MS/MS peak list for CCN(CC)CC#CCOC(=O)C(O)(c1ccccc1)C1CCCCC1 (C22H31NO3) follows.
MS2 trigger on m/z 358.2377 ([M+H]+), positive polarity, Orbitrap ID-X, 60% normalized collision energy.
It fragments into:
**Intense, > 30 %** 72.080 [C4H10N+], 58.065 [C3H8N+], 105.033 [C7H5O+]
**Moderate, 5–30 %** 142.122 [C8H16NO+], 54.034 [C3H4N+], 107.049 [C7H7O+], 79.054 [C6H7+], 91.054 [C7H7+]
